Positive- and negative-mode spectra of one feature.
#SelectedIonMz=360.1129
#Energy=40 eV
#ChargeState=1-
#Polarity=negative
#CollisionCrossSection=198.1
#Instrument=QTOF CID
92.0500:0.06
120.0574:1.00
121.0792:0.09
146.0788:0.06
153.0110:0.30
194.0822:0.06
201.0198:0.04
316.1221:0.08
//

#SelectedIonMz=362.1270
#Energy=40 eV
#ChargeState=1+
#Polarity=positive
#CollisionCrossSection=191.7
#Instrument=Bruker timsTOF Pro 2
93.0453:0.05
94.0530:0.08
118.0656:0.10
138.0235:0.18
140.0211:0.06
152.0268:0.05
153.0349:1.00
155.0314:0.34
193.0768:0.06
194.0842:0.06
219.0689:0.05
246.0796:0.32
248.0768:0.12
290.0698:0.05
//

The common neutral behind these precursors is 361.1202 from 360.1129 as [M-H]-, 361.1197 from 362.1270 as [M+H]+.
1. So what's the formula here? C18H20ClN3O3
2. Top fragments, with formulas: from the [M-H]- precursor, 316.1221 C17H19ClN3O-; 153.0110 C8H6ClO-; 120.0574 C6H6N3-; 92.0500 C6H6N-
3. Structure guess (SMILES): CC1(C)COC(c2cccc(Cl)c2)CN1Cc1cnc(C(=O)O)cn1
